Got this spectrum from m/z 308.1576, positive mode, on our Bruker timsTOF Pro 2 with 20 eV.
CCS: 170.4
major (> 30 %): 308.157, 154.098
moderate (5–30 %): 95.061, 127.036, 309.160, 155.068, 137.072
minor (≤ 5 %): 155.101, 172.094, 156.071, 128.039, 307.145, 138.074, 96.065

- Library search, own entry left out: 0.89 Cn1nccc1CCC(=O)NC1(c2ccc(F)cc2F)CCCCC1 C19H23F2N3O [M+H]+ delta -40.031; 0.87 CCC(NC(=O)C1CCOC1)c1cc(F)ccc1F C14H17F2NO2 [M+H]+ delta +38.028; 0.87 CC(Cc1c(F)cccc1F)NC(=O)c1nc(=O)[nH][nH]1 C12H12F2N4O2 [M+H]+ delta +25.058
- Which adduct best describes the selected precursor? [M+H]+
- Deduce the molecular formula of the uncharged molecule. C16H19F2N3O
- Inferred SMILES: CCC(NC(=O)CCc1cnn(C)c1)c1cc(F)ccc1F
- Compound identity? N-[1-(2,5-difluorophenyl)propyl]-3-(1-methyl-1H-pyrazol-4-yl)propanamide
